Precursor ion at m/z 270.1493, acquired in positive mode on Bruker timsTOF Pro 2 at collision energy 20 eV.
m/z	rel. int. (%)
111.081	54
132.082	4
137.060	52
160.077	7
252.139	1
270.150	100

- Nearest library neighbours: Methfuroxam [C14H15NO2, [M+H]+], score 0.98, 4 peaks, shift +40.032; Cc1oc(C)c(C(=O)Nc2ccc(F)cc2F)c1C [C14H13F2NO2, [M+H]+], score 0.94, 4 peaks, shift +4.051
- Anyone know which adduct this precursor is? [M+H]+
- Which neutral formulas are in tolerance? C17H19NO2 (+1.7 ppm), C7H20FN7OS (-5.1 ppm), C12H19F4NO (+6.5 ppm), C11H24ClNO4 (+9.8 ppm); 17 CHNOPSFCl formulas within 10 ppm
- Determine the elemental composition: C17H19NO2
- Please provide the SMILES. Cc1oc(C)c(C(=O)Nc2ccc3c(c2)CCC3)c1C
